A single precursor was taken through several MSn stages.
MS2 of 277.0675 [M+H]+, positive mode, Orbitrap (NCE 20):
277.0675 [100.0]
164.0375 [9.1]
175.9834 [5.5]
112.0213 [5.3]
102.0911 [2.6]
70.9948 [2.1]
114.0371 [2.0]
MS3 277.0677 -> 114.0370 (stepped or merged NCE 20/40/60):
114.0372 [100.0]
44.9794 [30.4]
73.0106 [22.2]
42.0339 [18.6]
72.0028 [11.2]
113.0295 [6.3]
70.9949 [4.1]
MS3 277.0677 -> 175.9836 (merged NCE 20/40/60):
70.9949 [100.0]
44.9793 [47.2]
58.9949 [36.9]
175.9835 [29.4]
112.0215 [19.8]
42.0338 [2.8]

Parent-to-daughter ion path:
C10H17N2O3S2+ -(C5H9NO3S)-> C5H8NS+
C10H17N2O3S2+ -(C5H11NO)-> C5H6NO2S2+
From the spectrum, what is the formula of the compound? C10H16N2O3S2
Annotated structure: COC1CCN(S(=O)(=O)c2sc(C)nc2C)C1
